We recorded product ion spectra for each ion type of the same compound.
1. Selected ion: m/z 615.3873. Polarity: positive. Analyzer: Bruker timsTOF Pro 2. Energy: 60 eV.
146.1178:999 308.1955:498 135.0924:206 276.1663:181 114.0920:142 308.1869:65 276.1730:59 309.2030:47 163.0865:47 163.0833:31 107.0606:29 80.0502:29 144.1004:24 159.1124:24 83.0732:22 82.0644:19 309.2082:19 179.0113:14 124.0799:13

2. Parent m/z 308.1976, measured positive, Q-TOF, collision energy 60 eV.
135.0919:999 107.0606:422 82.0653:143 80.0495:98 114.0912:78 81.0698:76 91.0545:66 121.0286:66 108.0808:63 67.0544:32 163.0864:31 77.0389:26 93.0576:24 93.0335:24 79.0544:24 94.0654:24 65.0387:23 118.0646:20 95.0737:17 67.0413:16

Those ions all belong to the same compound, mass 307.1900 from 615.3873 as [2M+H]+; 307.1903 from 308.1976 as [M+H]+.
{"formula": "C16H25N3O3", "fragments": "from the [2M+H]+ precursor, 308.1955 C16H26N3O3+; 163.0865 C9H11N2O+; 146.1178 C7H16NO2+; 135.0924 C8H11N2+; 114.0920 C6H12NO+", "smiles": "COCC1CC(OC)CN1C(=O)Cc1n[nH]c2c1CCCC2"}
